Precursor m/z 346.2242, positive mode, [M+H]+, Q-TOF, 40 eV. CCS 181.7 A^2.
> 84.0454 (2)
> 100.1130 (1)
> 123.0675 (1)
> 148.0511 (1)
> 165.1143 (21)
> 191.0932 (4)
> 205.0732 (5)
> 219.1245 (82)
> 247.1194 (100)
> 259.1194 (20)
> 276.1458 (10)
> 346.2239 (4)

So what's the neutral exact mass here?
345.2165
Candidate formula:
C18H27N5O2
Which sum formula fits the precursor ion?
C18H28N5O2+
Ring/double-bond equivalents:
8
Identified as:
5-oxo-1-(pentan-3-yl)-N-[4-(pyrrolidin-1-yl)pyrimidin-5-yl]pyrrolidine-3-carboxamide
Write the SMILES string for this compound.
CCC(CC)N1CC(C(=O)Nc2cncnc2N2CCCC2)CC1=O
